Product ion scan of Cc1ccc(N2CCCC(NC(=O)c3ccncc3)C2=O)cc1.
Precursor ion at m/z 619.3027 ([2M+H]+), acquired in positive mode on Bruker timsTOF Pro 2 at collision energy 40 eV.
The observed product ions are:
310.1565; 1.000 / 292.1470; 0.067 / 160.1132; 0.101 / 123.0548; 0.035
